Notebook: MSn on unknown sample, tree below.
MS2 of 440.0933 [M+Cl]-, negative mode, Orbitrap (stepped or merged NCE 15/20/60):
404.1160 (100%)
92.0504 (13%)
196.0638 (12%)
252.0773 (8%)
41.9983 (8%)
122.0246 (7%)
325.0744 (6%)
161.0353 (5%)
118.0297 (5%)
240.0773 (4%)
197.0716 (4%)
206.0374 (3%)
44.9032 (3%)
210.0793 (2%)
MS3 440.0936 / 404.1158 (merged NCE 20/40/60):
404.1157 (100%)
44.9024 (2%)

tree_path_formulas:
C23H20Cl2N3O2-, minus ClH gives C23H19ClN3O2-
Q: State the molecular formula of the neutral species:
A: C23H20ClN3O2
Q: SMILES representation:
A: O=C(NCC1(c2ccc(Cl)cc2)CC1)c1ccc(NC(=O)c2ccncc2)cc1
